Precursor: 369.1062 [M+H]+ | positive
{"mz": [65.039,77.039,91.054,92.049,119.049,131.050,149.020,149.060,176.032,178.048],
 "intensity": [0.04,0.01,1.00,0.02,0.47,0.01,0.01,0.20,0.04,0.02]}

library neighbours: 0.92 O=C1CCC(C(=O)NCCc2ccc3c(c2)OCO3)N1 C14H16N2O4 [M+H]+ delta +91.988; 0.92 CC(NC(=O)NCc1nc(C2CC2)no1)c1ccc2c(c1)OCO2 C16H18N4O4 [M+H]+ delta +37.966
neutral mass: 368.0984
formula: C17H15F3N2O4
groups: urea, benzene ring, trifluoromethyl
smiles: O=C(NCCc1ccc2c(c1)OCO2)Nc1ccc(OC(F)(F)F)cc1
instrument: Bruker timsTOF Pro 2
collision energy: 60 eV
ccs: 181.0
